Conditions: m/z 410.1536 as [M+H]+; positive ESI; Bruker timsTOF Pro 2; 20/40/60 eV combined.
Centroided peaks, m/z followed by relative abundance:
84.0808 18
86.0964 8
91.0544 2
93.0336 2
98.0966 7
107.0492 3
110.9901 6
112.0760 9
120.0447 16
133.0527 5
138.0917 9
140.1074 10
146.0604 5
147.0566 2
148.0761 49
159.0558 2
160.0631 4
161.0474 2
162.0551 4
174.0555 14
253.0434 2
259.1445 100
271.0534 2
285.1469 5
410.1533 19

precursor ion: C22H24N3O3S+
fragments: 259.1445 C15H19N2O2+; 174.0555 C10H8NO2+; 148.0761 C9H10NO+; 120.0447 C7H6NO+; 84.0808 C5H10N+
diagnostic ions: 84.0808 = tetrahydropyridinium (piperidine type)
formula: C22H23N3O3S
groups: amide; aniline nitrogen; benzene ring; piperidine; thiophene
smiles: c1ccc2c(c1)N(Cc1cc(-c3cccs3)on1)CC(C(=O)N1CCCCC1)O2
